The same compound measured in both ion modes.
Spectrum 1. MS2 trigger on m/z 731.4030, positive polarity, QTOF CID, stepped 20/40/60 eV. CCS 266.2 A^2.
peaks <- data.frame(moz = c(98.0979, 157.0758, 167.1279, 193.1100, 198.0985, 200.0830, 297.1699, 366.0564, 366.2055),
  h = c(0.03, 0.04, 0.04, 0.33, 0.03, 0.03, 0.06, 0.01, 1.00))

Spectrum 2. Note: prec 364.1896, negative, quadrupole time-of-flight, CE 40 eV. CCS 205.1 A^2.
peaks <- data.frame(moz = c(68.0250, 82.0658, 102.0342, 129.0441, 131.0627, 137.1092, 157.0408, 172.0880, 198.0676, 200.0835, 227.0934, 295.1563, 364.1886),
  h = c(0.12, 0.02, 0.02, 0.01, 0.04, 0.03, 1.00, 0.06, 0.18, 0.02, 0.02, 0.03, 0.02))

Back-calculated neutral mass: 365.1979 from 731.4030 as [2M+H]+, 365.1969 from 364.1896 as [M-H]-.
Formula: C19H23N7O
Fragments: from the [2M+H]+ precursor, 366.2055 C19H24N7O+, 297.1699 C17H21N4O+, 193.1100 C9H13N4O+, 167.1279 C8H15N4+, 157.0758 C10H9N2+
Name: N-(3-methyl-1-phenyl-1H-pyrazol-4-yl)-3-[(1H-1,2,3-triazol-1-yl)methyl]piperidine-1-carboxamide
Smiles: C1CCN(C(=O)Nc2cn(-c3ccccc3)nc2C)CC1Cn1ccnn1
